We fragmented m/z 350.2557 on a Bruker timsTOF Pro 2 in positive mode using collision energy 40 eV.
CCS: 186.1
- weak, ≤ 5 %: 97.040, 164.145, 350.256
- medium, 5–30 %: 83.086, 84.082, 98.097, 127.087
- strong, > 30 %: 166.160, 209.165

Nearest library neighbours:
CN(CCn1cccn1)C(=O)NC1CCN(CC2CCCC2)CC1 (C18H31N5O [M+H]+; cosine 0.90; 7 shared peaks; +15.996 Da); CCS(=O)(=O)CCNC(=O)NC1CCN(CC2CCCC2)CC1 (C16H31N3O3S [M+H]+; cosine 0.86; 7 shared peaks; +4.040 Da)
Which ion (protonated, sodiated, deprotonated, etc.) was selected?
[M+H]+
Computed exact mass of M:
349.2478
Anyone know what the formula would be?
C18H31N5O2
How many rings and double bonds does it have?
6
Which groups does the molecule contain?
tertiary amine, urea, piperidine
Title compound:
1-[1-(cyclopentylmethyl)piperidin-4-yl]-3-[(3-ethyl-1,2,4-oxadiazol-5-yl)methyl]-3-methylurea
Putative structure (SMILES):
n1c(CC)noc1CN(C)C(=O)NC1CCN(CC2CCCC2)CC1
